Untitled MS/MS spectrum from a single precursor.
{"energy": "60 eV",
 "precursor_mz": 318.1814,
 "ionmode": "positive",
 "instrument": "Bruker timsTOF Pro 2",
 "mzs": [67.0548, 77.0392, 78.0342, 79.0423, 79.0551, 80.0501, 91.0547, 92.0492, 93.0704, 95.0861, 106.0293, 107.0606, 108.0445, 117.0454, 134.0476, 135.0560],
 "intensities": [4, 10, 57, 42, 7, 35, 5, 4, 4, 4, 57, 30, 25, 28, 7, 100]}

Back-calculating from [M+H]+, 318.1814 - 1.0073 yields a neutral mass of 317.1741 Da.
My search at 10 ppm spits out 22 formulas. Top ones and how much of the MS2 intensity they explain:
C17H23N3O3 +0.6 ppm, 100%
C10H20FN9O2 +5.4 ppm, 93%
C15H20FN7 -7.2 ppm, 100%
C15H22F3N3O +8.3 ppm, 93%
C13H19N9O +9.0 ppm, 100%
The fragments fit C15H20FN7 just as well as C17H23N3O3, but the true formula is C17H23N3O3 (+0.6 ppm, RDBE 8).
Identify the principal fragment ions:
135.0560 C7H7N2O+, loss of C10H17NO2
117.0454 C7H5N2+, loss of C10H19NO3
107.0606 C6H7N2+, loss of C11H17NO3
106.0293 C6H4NO+, loss of C11H20N2O2
80.0501 C5H6N+, loss of C12H18N2O3
79.0423 C5H5N+, loss of C12H19N2O3
78.0342 C5H4N+, loss of C12H20N2O3
Assigned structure O=C(NCC(=O)N1CCCC1C1CCOCC1)c1cccnc1; molecular formula C17H23N3O3.
